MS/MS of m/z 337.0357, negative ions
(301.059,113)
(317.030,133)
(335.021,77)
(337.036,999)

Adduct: [M-H]-
Candidate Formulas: C13H7N8O2P (+0.1 ppm), C14H7ClN8O (-0.5 ppm), C18H10O7 (+1.0 ppm), C16H10ClF3N2O (-1.2 ppm); 59 CHNOPSFCl formulas within 5 ppm
Formula: C16H10ClF3N2O
Instrument: Orbitrap ID-X
Collision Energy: 20% (normalized)
